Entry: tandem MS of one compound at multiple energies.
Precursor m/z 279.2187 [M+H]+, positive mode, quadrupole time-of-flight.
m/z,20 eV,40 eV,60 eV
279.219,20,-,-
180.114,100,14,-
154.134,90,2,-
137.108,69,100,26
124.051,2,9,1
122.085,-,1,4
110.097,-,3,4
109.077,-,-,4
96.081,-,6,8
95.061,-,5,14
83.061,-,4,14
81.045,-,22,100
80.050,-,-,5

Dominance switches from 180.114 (C9H14N3O+) to 81.045 (C4H5N2+) across the collision energy range.
Q: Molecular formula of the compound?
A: C15H26N4O
Q: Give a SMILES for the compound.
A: CC(C)Cn1ccnc1CNC(=O)NC1CCCC1C
